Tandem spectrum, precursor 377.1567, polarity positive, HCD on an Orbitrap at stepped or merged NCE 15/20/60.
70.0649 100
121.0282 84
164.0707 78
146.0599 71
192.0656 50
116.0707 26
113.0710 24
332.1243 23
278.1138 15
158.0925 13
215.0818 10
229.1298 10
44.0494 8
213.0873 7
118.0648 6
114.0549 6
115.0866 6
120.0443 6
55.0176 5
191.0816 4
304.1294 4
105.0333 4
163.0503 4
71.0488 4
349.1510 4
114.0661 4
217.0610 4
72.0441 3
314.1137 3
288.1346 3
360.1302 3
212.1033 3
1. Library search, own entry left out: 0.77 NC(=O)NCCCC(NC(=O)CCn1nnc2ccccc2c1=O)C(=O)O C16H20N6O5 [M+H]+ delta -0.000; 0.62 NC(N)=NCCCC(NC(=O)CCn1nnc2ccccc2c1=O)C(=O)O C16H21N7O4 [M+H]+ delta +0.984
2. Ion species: [M+H]+
3. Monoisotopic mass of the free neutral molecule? 376.1495
4. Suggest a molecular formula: C16H20N6O5
5. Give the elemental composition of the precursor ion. C16H21N6O5+
6. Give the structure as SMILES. c1ccc2c(=O)n(C(C)C(=O)NC(CCCNC(N)=O)C(=O)O)nnc2c1
